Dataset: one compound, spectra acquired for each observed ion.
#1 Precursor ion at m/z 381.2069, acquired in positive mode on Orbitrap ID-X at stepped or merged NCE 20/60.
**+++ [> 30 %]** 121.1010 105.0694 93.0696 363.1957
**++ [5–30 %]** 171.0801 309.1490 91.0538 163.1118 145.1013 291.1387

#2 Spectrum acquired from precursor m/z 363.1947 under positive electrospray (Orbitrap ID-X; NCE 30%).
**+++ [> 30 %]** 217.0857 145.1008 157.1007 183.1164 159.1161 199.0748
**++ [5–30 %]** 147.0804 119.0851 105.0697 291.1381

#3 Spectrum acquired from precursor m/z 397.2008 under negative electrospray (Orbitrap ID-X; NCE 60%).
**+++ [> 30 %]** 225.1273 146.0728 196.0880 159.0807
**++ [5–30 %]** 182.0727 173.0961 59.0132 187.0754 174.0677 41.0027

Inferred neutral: 398.2102 from 381.2069 as [M+H-H2O]+, 398.2086 from 363.1947 as [M+H-2H2O]+, 398.2081 from 397.2008 as [M-H]-
Formula	C24H30O5
Fragments	from the [M-H]- precursor, 225.1273 C16H17O-; 196.0880 C14H12O-; 182.0727 C13H10O-; 159.0807 C11H11O-; 146.0728 C10H10O-
Class	Lipids and lipid-like molecules > Fatty Acyls > Fatty alcohols
Name	beraprost
Smiles	CC#CCC(C)C(O)C=CC1C(O)CC2Oc3c(CCCC(=O)O)cccc3C21
